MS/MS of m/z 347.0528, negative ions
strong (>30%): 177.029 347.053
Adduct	[M-H]-
Candidate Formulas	C13H12ClF3N4O2 (0.0 ppm), C14H16ClF2N2O2P (-1.5 ppm), C13H9FN6O5 (-5.1 ppm); 126 CHNOPSFCl formulas within 10 ppm
Formula	C13H12ClF3N4O2
Smiles	Cc1nn(CC(=O)Nc2cc(C(F)(F)F)c[nH]c2=O)c(C)c1Cl
Instrument	Bruker timsTOF Pro 2
Collision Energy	20 eV
Ccs	175.8
